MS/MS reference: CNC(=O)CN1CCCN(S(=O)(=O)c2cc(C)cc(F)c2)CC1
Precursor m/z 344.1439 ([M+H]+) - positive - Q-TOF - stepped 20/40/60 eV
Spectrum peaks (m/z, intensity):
**TALL (>30%)** 285.1071 344.1444
**MEDIUM (5-30%)** 111.0921 112.0996 109.0452 82.0658 242.0654
**SHORT (<5%)** 173.0072 230.0653 97.0768 157.0124 127.0870
Ion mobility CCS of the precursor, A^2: 181.0
